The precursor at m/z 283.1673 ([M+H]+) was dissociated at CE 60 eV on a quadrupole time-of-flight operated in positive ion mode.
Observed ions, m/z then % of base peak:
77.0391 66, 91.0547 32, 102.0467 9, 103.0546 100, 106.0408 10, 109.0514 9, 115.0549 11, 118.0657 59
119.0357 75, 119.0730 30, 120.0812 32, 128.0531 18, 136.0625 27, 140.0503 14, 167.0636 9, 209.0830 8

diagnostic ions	91.0547 = benzyl/tropylium, 77.0391 = phenyl
formula	C15H18N6
rdbe	10
groups	tertiary amine; aniline nitrogen; benzene ring; pyrazole; pyrimidine
smiles	CN(C)C(CNc1ncnc2[nH]ncc12)c1ccccc1
